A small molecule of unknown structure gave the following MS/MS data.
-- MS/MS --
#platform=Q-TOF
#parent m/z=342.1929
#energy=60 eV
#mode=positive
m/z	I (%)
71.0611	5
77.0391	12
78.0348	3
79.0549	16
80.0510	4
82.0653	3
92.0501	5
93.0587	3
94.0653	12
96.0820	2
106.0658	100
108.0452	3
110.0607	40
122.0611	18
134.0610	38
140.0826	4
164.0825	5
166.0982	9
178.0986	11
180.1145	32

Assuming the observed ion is [M+H]+, M is 342.1929 - 1.0073 = 341.1856 Da.
Formula: C18H23N5O2, +1.3 ppm, RDBE 10 (one of 32 candidates at 10 ppm).
Annotated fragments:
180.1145 C9H14N3O+, loss of C9H10N2O
134.0610 C8H8NO+, loss of C10H16N4O
122.0611 C7H8NO+, loss of C11H16N4O
110.0607 C6H8NO+, loss of C12H16N4O
106.0658 C7H8N+, loss of C11H16N4O2
94.0653 C6H8N+, loss of C12H16N4O2
77.0391 C6H5+, loss of C12H19N5O2
Bond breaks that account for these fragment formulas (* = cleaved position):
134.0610 *C(=O)Cc1cnccc1C
122.0611 *C(=O)Cc1cnccc1*
110.0607 *CC(=O)N1CCC(*)C1
106.0658 *Cc1cnccc1C
Taken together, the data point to Cc1ccncc1CC(=O)N1CCC(c2cc(O)nc(N(C)C)n2)C1 (C18H23N5O2).
